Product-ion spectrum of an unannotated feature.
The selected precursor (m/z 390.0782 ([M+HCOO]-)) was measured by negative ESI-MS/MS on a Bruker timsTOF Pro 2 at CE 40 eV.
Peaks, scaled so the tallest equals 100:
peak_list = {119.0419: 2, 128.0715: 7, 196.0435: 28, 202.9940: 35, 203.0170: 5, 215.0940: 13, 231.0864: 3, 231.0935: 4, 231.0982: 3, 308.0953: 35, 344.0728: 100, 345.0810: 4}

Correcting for [M+HCOO]-, the parent compound comes out at 390.0782 - 44.9982 = 345.0800 Da.
Formula: C15H20ClNO4S, -0.5 ppm, RDBE 6 (one of 91 candidates at 10 ppm).
Given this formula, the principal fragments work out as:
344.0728 C15H19ClNO4S-, loss of formic acid from the adduct (CH2O2)
308.0953 C15H18NO4S-, loss of CH3ClO2
202.9940 C8H8ClO2S-, loss of C8H13NO4
196.0435 C9H10NO2S-, loss of C7H11ClO4
128.0715 C6H10NO2-, loss of C10H11ClO4S
Structural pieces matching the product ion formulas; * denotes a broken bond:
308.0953 *c1cc(CNC(=O)C2CCCCO2)cc(S(=O)(=O)CC)c1
202.9940 *c1cc(Cl)cc(S(=O)(=O)CC)c1
196.0435 *NCc1cc(*)cc(S(=O)(=O)CC)c1
128.0715 *NC(=O)C1CCCCO1
Spectrum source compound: CCS(=O)(=O)c1cc(Cl)cc(CNC(=O)C2CCCCO2)c1, C15H20ClNO4S.
